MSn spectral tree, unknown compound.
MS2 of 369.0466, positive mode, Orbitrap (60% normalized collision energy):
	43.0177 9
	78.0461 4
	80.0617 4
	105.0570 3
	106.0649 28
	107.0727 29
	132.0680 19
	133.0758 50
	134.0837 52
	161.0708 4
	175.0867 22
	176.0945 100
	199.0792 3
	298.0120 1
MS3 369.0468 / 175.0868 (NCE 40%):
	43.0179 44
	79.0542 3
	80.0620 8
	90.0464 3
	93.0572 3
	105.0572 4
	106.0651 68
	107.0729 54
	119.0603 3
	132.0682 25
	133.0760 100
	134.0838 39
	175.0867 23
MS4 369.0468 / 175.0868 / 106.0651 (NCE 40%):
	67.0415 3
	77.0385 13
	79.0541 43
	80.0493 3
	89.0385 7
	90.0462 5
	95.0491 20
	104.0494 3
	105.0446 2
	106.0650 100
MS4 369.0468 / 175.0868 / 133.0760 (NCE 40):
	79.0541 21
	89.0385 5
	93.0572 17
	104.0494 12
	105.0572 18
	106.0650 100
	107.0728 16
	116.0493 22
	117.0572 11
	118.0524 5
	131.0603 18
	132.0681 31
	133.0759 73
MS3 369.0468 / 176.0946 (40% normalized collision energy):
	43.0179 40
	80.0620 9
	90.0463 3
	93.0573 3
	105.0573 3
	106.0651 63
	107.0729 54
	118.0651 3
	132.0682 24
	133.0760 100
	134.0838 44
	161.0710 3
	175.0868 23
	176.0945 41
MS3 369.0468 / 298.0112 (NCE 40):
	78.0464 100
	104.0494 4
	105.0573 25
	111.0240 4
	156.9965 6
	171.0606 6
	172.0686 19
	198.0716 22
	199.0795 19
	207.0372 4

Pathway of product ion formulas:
C16H15ClFN2O3S+, minus C6H4ClFO2S gives C10H11N2O+, minus C3H3NO gives C7H8N+
C16H15ClFN2O3S+, minus C6H4ClFO2S gives C10H11N2O+, minus C2H2O gives C8H9N2+
C16H15ClFN2O3S+, minus C6H3ClFO2S gives C10H12N2O+
C16H15ClFN2O3S+, minus C3H5NO gives C13H10ClFNO2S+
- What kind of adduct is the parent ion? [M+H]+
- What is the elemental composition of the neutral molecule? C16H14ClFN2O3S
- Predicted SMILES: CC(=O)N1Cc2ccc(NS(=O)(=O)c3cc(F)cc(Cl)c3)cc2C1
